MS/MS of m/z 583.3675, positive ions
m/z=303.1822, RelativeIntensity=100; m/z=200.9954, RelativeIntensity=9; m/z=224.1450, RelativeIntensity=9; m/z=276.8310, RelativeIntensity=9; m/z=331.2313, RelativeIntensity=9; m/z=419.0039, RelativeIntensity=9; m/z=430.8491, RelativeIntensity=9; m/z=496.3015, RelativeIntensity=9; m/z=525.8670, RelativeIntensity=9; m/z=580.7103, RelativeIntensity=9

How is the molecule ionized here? [2M+Na]+. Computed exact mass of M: 280.1899. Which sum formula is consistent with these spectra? C14H24N4O2. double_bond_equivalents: 5. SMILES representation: CCc1n[nH]c(=O)c(CNC(=O)N(CC)CC)c1CC. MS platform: Bruker timsTOF Pro 2. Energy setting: 20 eV. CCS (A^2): 249.7.
